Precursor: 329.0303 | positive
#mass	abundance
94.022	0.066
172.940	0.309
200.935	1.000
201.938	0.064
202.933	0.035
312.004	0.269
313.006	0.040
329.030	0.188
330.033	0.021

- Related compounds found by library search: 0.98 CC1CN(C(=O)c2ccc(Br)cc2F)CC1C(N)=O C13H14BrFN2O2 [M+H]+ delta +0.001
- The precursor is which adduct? [M+H]+
- What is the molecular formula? C13H14BrFN2O2
- So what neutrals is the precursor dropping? H3N (ammonia) to 312.004
- Structural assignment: C1C(C(N)=O)C(C)CN1C(=O)c1cc(Br)ccc1F
- Which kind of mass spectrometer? Bruker timsTOF Pro 2
- CE: stepped 20/40/60 eV
- Collision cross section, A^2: 163.2
